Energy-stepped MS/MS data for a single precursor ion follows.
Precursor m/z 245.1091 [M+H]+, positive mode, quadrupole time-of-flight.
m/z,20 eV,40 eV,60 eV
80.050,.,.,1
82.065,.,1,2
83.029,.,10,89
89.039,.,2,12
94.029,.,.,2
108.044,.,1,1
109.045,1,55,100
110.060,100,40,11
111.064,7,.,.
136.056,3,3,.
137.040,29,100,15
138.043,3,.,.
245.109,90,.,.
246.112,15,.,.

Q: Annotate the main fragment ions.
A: 137.040 C8H6FO+; 109.045 C7H6F+; 89.039 C7H5+
Q: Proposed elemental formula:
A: C14H13FN2O
Q: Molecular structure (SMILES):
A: Cc1ccc(F)c(C(=O)Nc2ccncc2C)c1
